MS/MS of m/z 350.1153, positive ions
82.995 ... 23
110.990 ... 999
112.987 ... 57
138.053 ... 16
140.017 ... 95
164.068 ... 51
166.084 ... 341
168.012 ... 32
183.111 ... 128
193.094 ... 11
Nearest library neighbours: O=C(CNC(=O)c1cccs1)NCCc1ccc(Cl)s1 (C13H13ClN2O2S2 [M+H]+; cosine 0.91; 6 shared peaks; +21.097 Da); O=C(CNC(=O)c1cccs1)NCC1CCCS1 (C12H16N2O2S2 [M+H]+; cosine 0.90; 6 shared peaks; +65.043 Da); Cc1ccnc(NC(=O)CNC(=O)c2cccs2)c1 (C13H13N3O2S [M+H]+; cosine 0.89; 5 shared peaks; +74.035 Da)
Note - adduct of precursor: [M+H]+
What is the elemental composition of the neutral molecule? C14H18F3N3O2S
Molecular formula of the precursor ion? C14H19F3N3O2S+
Which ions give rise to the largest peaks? 183.111 C7H14F3N2+, 166.084 C7H11F3N+, 164.068 C7H9F3N+, 140.017 C6H6NOS+, 110.990 C5H3OS+
Functional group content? amide, tertiary amine, pyrrolidine, thiophene, trifluoromethyl
SMILES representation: O=C(CNC(=O)c1ccsc1)NCC1CCN(CC(F)(F)F)C1
Instrument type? Bruker timsTOF Pro 2
Which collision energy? 40 eV
Collision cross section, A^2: 167.9
